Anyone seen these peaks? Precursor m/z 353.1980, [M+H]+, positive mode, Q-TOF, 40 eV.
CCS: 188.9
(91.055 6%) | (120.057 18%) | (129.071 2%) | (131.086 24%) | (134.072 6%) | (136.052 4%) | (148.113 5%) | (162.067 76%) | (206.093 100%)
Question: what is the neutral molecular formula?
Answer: C20H24N4O2
Question: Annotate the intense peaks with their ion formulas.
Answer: 206.093 C10H12N3O2+, 162.067 C8H8N3O+, 131.086 C10H11+
Question: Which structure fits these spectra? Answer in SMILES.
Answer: C(=O)(Nc1cccnc1N1CCOCC1)N1CCC(c2ccccc2)C1
Question: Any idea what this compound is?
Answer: N-[2-(morpholin-4-yl)pyridin-3-yl]-3-phenylpyrrolidine-1-carboxamide
